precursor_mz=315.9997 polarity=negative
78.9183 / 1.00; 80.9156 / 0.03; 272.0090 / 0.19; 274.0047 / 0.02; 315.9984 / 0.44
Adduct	[M-H]-
Neutral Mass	317.0063
Formula	C12H13BrFNO3
Fragments	272.0090 C11H12BrFNO-, 78.9183 Br-
Diagnostic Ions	78.9183 = bromide
Smiles	CC(C)(F)CNC(=O)c1cc(Br)cc(C(=O)O)c1
Instrument	Bruker timsTOF Pro 2
Collision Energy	stepped 20/40/60 eV
Ccs	169.0
